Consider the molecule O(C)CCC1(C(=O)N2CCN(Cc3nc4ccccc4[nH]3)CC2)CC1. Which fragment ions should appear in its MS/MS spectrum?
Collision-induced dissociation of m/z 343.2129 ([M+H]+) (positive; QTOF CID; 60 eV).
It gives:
No.	mz	Abund
1	65.039	13.9
2	67.055	53.7
3	71.050	5.2
4	77.039	14.9
5	85.065	100.0
6	95.050	26.6
7	97.066	2.1
8	99.081	3.1
9	104.050	7.8
10	127.076	3.7
11	131.061	34.4
CCS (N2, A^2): 178.9
